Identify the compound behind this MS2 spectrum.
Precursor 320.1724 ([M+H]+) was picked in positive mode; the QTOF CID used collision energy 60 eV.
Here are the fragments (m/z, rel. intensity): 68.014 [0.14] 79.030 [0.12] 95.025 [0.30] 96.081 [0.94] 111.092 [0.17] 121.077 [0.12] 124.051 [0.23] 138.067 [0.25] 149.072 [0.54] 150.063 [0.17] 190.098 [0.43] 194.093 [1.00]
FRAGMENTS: 194.093 C9H12N3O2+, 190.098 C10H12N3O+, 149.072 C8H9N2O+, 138.067 C6H8N3O+, 124.051 C5H6N3O+, 111.092 C6H11N2+, 96.081 C6H10N+, 95.025 C4H3N2O+
FORMULA: C15H21N5O3
RDBE: 8
GROUPS: alcohol, piperidine, pyrimidine
SMILES: CCOc1cc(N2CCCC(O)(Cc3nc(C)no3)C2)ncn1
